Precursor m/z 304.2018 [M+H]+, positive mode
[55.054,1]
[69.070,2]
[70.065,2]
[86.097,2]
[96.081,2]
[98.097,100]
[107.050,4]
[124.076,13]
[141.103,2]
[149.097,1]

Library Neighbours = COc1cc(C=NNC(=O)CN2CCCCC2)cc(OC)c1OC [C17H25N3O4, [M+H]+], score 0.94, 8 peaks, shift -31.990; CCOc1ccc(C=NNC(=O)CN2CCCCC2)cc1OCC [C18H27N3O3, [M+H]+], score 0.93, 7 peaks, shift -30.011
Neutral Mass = 303.1947
Formula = C17H25N3O2
Smiles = CCCOc1ccc(C=NNC(=O)CN2CCCCC2)cc1
Name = 2-(1-piperidinyl)-N'-(4-propoxybenzylidene)acetohydrazide
Instrument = Orbitrap ID-X
Collision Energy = NCE 45%
